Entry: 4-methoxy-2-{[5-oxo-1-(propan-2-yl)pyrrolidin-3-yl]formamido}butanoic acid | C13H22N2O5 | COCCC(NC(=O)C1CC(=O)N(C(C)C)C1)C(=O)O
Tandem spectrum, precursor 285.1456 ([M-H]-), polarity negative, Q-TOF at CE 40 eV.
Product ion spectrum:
82.0288|0.160 C4H4NO-
100.0401|0.157 C4H6NO2-
124.0765|0.216 C7H10NO-
132.0665|0.586 C5H10NO3-
138.0567|0.174 C7H8NO2-
140.0712|0.150 C7H10NO2-
142.0872|0.654 C7H12NO2-
170.0821|1.000 C8H12NO3-
CCS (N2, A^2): 186.9
